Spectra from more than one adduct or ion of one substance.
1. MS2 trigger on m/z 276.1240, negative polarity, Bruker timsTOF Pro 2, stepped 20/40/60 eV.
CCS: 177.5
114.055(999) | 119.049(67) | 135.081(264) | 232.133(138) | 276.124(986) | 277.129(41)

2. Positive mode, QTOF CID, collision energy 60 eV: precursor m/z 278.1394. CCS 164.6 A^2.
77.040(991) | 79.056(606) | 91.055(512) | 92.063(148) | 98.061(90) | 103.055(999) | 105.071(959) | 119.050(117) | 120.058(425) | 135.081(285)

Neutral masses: 277.1313 from 276.1240 as [M-H]-, 277.1321 from 278.1394 as [M+H]+.
formula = C15H19NO4
fragments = from the [M-H]- precursor, 232.133 C14H18NO2-, 135.081 C9H11O-, 119.049 C8H7O-, 114.055 C5H8NO2-
smiles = COc1cccc(C(C)C(=O)N2CCC(C(=O)O)C2)c1
